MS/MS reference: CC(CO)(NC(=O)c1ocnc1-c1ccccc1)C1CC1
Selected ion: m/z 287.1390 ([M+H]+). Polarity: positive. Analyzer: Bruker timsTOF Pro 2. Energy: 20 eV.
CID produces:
(81.0700, 9) C6H9+;
(95.0858, 3);
(99.0804, 4) C6H11O+;
(124.0764, 3) C7H10NO+;
(172.0397, 36) C10H6NO2+;
(179.0426, 3);
(189.0664, 100) C10H9N2O2+;
(269.1292, 3) C16H17N2O2+;
(273.1226, 4) C15H17N2O3+;
(287.1392, 32) C16H19N2O3+
